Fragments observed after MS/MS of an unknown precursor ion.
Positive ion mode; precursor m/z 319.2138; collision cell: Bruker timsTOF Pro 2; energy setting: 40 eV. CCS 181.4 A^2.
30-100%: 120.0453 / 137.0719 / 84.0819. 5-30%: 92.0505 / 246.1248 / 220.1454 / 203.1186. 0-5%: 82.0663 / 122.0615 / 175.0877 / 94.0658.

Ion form [M+H]+; neutral M computed as 319.2138 - 1.0073 = 318.2065.
10 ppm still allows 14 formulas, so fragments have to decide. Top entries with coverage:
C17H26N4O2 +3.0 ppm, 100%
C12H27ClN8 +5.7 ppm, 90%
C12H24F2N8 -8.4 ppm, 86%
Of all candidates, C17H26N4O2 explains the product ions best (+3.0 ppm, RDBE 7).
Annotated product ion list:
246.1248 C13H16N3O2+, loss of C4H11N
137.0719 C7H9N2O+, loss of C10H18N2O
120.0453 C7H6NO+, loss of C10H21N3O
92.0505 C6H6N+, loss of C11H21N3O2
84.0819 C5H10N+, loss of C12H17N3O2; tetrahydropyridinium (piperidine type)
Answer: C17H26N4O2, Cc1cncc(C(=O)NC2CCN(C(=O)NC(C)(C)C)CC2)c1
